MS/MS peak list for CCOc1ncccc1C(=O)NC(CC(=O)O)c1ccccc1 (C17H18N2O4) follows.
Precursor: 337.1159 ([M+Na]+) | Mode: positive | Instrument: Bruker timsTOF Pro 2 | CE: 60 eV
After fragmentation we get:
70.0631;6%, 77.0381;14%, 79.0530;9%, 91.0534;12%, 93.0428;5%, 99.0923;11%, 103.0542;7%, 105.0702;100%, 122.0216;5%, 131.0632;5%, 140.0519;6%, 159.0566;6%
